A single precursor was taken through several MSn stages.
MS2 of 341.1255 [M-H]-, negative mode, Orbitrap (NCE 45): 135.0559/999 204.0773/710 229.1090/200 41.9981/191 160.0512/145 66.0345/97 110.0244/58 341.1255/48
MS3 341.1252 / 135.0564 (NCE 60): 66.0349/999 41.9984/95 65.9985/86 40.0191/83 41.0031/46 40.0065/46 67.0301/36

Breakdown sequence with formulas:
C17H17N4O4-, minus C10H10N2O3 gives C7H7N2O-
Question: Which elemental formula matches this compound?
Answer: C17H18N4O4
Question: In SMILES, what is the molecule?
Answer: O=C(c1ccoc1)N1CCN(C(=O)c2cc(=O)[nH]c(C3CC3)n2)CC1
